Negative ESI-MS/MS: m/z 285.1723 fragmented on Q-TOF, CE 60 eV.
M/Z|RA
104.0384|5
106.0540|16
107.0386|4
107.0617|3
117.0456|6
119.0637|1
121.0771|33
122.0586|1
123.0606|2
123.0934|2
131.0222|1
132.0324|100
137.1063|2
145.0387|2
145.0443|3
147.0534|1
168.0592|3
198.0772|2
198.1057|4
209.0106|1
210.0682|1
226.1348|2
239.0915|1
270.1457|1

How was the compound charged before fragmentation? [M-H]-
What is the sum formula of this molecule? C16H22N4O
Elucidated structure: CCc1cnccc1NC(=O)c1cn(C)nc1C(C)(C)C
